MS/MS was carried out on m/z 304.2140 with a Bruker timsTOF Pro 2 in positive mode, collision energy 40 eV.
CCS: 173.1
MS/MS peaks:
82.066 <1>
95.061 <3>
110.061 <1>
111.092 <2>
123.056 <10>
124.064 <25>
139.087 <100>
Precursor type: [M+H]+. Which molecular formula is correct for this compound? C16H25N5O. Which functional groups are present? methoxy; tertiary amine; piperidine; pyrazole. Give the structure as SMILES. COc1c(CN2CCCC(n3cc(C)cn3)C2)c(C)nn1C.
